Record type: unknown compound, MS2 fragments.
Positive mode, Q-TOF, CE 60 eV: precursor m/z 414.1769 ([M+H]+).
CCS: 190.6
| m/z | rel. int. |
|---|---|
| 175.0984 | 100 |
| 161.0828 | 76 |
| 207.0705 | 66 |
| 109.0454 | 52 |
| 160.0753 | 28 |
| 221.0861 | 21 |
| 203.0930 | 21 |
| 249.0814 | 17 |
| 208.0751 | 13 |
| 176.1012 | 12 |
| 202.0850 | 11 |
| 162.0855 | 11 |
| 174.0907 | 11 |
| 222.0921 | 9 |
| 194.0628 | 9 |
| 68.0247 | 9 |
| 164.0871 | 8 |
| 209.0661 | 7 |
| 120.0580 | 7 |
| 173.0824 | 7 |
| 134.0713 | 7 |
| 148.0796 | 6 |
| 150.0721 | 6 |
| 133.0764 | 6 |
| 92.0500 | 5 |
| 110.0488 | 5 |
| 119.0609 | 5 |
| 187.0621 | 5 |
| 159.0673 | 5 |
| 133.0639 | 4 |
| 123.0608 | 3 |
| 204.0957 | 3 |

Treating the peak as [M+H]+ leaves a neutral of 414.1769 - 1.0073 = 413.1696 Da.
Within 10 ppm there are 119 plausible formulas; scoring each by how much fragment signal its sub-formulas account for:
C18H25F2N5O2S -0.2 ppm, 98%
C19H29FN3O2PS -1.4 ppm, 98%
C21H30ClFNO2P +2.3 ppm, 98%
C21H24FN5OS +2.6 ppm, 100%
Consensus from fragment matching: C21H24FN5OS (+2.6 ppm error, RDBE 12).
Main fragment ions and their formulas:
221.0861 C10H13N4S+, loss of C11H12FNO
203.0930 C10H11N4O+, loss of C11H14FNS
202.0850 C10H10N4O+, loss of C11H15FNS
175.0984 C9H11N4+, loss of C12H14FNOS
174.0907 C11H12NO+, loss of C10H13FN4S
160.0753 C10H10NO+, loss of C11H15FN4S
109.0454 C7H6F+, loss of C14H19N5OS; fluorobenzyl
Formula C21H24FN5OS - structure CSc1nc2nc(C)c(CCC(=O)N(Cc3ccccc3F)C3CC3)c(C)n2n1.
Positional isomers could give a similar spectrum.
